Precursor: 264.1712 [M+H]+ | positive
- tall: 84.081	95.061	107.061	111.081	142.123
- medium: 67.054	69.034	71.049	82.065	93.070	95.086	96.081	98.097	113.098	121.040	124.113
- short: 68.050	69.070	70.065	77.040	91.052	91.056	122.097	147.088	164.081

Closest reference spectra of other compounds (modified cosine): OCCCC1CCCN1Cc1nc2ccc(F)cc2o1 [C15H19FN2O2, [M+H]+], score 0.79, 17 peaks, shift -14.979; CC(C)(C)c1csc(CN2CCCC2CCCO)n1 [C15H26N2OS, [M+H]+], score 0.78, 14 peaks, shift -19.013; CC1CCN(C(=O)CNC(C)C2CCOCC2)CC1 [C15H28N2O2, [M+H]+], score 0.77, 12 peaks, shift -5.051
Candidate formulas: C7H21N9S (-0.5 ppm), C14H21N3O2 (+2.1 ppm), C11H22FN3O3 (-2.3 ppm), C12H26NO3P (-4.2 ppm), C13H26ClNO2 (-4.9 ppm); 7 CHNOPSFCl formulas within 10 ppm
Anyone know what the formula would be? C14H21N3O2
Ion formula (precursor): C14H22N3O2+
Structural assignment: C(O)CCC1CCCN1CC(=O)Nc1cccnc1
Instrument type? Bruker timsTOF Pro 2
Collision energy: 40 eV
Collision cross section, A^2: 163.7
